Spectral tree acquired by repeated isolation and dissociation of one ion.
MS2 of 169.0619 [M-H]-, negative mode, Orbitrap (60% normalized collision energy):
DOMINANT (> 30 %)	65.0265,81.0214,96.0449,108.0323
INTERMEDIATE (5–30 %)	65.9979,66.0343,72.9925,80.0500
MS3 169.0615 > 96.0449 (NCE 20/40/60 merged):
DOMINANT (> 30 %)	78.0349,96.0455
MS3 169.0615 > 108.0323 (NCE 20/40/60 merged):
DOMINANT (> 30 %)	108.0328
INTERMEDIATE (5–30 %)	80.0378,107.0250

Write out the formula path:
C7H9N2O3- -(C2H3NO2)-> C5H6NO-
C7H9N2O3- -(C2H5O2)-> C5H4N2O-
Elemental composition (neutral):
C7H10N2O3
Which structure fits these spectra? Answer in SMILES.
Cn1cc(CC(O)C(=O)O)cn1
